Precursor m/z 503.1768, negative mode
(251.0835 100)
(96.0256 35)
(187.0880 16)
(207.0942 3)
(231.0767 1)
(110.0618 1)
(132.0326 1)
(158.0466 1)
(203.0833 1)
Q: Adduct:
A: [2M-H]-
Q: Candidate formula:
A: C12H13FN2O3
Q: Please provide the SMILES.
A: c1cc(C(=O)NC2(C(=O)O)CCCC2)c(F)cn1
Q: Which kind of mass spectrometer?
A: Bruker timsTOF Pro 2
Q: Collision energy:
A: stepped 20/40/60 eV
